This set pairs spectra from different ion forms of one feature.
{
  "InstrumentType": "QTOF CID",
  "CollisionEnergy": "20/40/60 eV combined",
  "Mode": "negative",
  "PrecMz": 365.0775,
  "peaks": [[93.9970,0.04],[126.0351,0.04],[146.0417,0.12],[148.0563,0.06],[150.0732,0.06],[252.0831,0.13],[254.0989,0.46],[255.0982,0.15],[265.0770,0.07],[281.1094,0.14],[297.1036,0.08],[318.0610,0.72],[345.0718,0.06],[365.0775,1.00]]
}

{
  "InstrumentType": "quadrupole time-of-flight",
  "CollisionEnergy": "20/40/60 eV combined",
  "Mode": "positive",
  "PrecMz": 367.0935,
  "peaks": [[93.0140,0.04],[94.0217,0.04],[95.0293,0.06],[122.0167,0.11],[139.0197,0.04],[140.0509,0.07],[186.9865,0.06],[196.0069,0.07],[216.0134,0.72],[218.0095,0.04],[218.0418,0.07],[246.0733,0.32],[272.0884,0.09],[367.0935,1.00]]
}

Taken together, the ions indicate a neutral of 366.0848 from 365.0775 as [M-H]-; 366.0862 from 367.0935 as [M+H]+.
{"formula": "C17H16F2N2O3S", "fragments": "from the [M-H]- precursor, 345.0718 C17H14FN2O3S-, 318.0610 C16H13FNO3S-, 254.0989 C16H13FNO-, 252.0831 C16H11FNO-, 146.0417 C9H5FN-", "name": "2-fluoro-5-(6-fluoro-1,2,3,4-tetrahydroquinoline-1-carbonyl)-N-methylbenzene-1-sulfonamide", "smiles": "CNS(=O)(=O)c1cc(C(=O)N2CCCc3cc(F)ccc32)ccc1F"}
